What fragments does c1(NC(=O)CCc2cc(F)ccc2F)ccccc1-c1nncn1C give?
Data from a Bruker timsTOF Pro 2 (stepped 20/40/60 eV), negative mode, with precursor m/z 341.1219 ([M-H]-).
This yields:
93.0165 (65)
113.0218 (96)
117.0467 (93)
156.0567 (293)
158.0599 (213)
159.0657 (134)
173.0834 (362)
197.0815 (45)
321.1169 (345)
341.1226 (999)
CCS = 178.6
